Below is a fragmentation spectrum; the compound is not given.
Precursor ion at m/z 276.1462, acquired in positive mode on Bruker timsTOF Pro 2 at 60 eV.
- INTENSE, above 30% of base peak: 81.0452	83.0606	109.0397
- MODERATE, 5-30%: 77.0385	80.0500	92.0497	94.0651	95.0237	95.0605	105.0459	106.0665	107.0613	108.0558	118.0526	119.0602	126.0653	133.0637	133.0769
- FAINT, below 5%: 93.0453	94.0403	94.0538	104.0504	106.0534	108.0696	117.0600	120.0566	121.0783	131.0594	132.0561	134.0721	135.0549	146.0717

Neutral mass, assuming [M+H]+: 276.1462 - 1.0073 = 275.1389 Da.
Q: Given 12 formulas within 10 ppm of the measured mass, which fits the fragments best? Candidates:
C10H18FN5O3 -1.6 ppm, 90%
C13H17N5O2 +2.5 ppm, 94%
C11H22N3O3P -3.5 ppm, 89%
C8H18ClN9 +5.6 ppm, 85%
Top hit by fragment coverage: C13H17N5O2 [+2.5 ppm, RDBE 8]
Fragment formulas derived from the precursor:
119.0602 C7H7N2+, loss of C6H11N3O2
109.0397 C5H5N2O+, loss of C8H13N3O
95.0605 C5H7N2+, loss of C8H11N3O2
83.0606 C4H7N2+, loss of C9H11N3O2
81.0452 C4H5N2+, loss of C9H13N3O2
Portions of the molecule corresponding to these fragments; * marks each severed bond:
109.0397 *C(=O)c1cncn1C
95.0605 *C(*)c1cnn(C)c1
Compound: c1ncn(C)c1C(=O)NC1CCOC1c1cnn(C)c1; Formula: C13H17N5O2
